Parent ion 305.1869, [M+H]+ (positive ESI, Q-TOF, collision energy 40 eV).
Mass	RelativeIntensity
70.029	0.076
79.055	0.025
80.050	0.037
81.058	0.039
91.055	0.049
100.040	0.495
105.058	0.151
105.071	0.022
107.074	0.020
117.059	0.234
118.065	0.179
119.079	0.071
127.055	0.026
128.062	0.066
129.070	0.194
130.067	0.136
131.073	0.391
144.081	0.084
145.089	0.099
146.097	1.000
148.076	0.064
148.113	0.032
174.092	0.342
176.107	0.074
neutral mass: 304.1787
precursor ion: C17H25N2O3+
formula: C17H24N2O3
groups: amide; methoxy; pyrrolidine
smiles: COC1CN(C(=O)c2cc(C3CC3)[nH]c2C2CC2)CC1OC
